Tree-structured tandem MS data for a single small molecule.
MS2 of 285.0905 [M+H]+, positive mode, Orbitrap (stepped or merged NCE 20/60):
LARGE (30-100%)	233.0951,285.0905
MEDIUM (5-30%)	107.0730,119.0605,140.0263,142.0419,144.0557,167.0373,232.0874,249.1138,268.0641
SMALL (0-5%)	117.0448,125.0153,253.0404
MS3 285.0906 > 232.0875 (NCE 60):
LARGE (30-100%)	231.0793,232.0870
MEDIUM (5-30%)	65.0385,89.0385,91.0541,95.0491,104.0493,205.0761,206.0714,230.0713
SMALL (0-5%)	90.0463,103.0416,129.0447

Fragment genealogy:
C15H14ClN4+ -(ClH4N)-> C15H10N3+
FORMULA: C15H13ClN4
CLASS: Organoheterocyclic compounds > Diazanaphthalenes > Benzodiazines
SMILES: Cc1ccc(Nc2nc(N)c3ccccc3n2)cc1Cl
NAME: RPW-24
